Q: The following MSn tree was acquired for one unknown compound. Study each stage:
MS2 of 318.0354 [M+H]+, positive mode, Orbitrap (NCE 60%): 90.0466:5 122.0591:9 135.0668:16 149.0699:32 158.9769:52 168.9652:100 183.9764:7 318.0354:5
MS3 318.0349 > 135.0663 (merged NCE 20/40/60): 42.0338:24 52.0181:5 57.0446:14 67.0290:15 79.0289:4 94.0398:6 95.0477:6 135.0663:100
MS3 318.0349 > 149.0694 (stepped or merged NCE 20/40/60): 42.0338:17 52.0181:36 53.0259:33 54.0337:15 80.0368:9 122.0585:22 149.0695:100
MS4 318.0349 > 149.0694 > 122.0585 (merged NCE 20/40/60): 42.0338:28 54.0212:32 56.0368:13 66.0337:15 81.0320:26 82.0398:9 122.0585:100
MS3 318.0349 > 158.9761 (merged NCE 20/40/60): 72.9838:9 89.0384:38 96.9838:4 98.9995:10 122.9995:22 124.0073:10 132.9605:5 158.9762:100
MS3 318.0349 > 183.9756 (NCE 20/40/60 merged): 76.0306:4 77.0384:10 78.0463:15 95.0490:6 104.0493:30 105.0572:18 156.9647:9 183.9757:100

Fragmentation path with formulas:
C13H13BrN5+ -(C7H6BrN)-> C6H7N4+
C13H13BrN5+ -(C7H6Br)-> C6H7N5+ -(CHN)-> C5H6N4+
C13H13BrN5+ -(C6H6N4)-> C7H7BrN+
State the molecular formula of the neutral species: C13H12BrN5. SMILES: Cc1nnc2ccc(NCc3ccc(Br)cc3)nn12.
